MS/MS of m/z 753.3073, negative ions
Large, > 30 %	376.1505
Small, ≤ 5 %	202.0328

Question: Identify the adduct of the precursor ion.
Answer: [2M-H]-
Question: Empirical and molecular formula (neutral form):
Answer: C17H18F3N7
Question: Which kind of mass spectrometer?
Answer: Bruker timsTOF Pro 2
Question: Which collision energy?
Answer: 60 eV
Question: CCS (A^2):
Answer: 263.5
